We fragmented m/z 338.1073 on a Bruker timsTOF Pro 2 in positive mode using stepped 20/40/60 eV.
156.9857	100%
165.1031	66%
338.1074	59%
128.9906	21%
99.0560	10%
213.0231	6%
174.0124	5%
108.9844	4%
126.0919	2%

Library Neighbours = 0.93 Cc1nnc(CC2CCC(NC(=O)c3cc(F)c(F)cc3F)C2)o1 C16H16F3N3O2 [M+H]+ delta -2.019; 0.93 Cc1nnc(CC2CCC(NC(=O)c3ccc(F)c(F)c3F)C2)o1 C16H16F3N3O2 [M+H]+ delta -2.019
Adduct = [M+H]+
Candidate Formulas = C9H17ClFN9S (0.0 ppm), C16H17ClFN3O2 (+2.0 ppm), C14H13F6N3 (-4.0 ppm), C11H15ClF3N7 (-8.7 ppm), C14H25ClNO2PS (-9.5 ppm); 74 CHNOPSFCl formulas within 10 ppm
Formula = C16H17ClFN3O2
Smiles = Cc1nnc(CC2CCC(NC(=O)c3c(F)cccc3Cl)C2)o1
